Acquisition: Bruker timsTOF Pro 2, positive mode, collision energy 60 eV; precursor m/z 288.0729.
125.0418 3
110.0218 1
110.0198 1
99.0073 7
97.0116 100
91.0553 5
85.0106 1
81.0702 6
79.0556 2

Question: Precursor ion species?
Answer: [M+H]+
Question: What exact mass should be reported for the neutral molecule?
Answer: 287.0650
Question: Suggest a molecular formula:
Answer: C12H17NO3S2
Question: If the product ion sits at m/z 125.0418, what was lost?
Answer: C5H9NO3S
Question: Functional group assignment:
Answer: amide, sulfone, thiophene
Question: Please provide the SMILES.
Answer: CC(Cc1cccs1)NC(=O)C1CCS(=O)(=O)C1
